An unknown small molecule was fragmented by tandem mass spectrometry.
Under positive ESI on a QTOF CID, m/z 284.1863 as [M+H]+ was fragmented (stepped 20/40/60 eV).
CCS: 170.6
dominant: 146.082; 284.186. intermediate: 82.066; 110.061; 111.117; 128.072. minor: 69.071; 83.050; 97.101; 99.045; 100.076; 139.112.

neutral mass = 283.1784
fragments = 146.082 C6H12NO3+; 139.112 C9H15O+; 128.072 C6H10NO2+; 111.117 C8H15+; 110.061 C6H8NO+; 100.076 C5H10NO+; 99.045 C5H7O2+; 82.066 C5H8N+
formula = C15H25NO4
rdbe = 4
groups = carboxylic acid; amide; alcohol; piperidine
smiles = O=C(CC1CCCCCC1)N1CCC(O)(C(=O)O)CC1
